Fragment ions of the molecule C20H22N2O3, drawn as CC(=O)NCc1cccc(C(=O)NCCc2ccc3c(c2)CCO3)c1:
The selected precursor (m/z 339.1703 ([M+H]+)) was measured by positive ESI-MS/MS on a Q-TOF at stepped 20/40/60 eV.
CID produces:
| m/z | rel. int. | ion |
|---|---|---|
| 176.0712 | 100 | C10H10NO2+ |
| 147.0814 | 55 | C10H11O+ |
| 106.0660 | 26 | C7H8N+ |
| 339.1718 | 19 | C20H23N2O3+ |
| 91.0550 | 10 | C7H7+ |
| 134.0609 | 10 | C8H8NO+ |
| 107.0498 | 5 | C7H7O+ |
| 119.0862 | 5 | C9H11+ |
| 128.0624 | 5 | C10H8+ |
| 79.0551 | 4 | C6H7+ |
| 77.0393 | 4 | C6H5+ |
| 117.0708 | 3 | C9H9+ |
| 132.0575 | 3 | C9H8O+ |
Ion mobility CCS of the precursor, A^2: 180.9
